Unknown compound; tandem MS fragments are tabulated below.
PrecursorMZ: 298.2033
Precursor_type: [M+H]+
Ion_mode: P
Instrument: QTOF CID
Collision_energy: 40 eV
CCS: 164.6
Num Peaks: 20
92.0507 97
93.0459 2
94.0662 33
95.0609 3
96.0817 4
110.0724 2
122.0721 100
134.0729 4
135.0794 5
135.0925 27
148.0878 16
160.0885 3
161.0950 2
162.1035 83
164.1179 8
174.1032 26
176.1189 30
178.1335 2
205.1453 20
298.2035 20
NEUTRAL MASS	297.1953
FRAGMENTS	176.1189 C10H14N3+; 162.1035 C9H12N3+; 122.0721 C6H8N3+; 94.0662 C6H8N+; 92.0507 C6H6N+
FORMULA	C17H23N5
GROUPS	tertiary amine, aniline nitrogen, pyridine, pyrrolidine, pyrimidine
SMILES	Cc1cc(N2CCC(CN(C)Cc3cccnc3)C2)ncn1
